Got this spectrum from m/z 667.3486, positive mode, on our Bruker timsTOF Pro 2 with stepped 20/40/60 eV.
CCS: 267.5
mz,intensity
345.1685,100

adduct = [2M+Na]+
neutral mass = 322.1794
formula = C19H22N4O
fragments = 345.1685 C19H22N4NaO+
